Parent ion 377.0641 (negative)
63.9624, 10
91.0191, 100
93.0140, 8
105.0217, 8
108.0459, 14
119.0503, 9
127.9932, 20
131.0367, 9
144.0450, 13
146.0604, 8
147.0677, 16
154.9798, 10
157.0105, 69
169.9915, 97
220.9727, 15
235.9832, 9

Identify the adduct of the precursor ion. [M-H]-. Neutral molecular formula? C14H16F2N2O6S. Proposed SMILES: c12cc(S(=O)(=O)NC3CCN(CC(=O)O)CC3)ccc1OC(F)(F)O2. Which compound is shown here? 2-[4-(2,2-difluoro-1,3-dioxaindane-5-sulfonamido)piperidin-1-yl]acetic acid. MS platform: Bruker timsTOF Pro 2. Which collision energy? 60 eV. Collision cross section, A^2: 180.3.
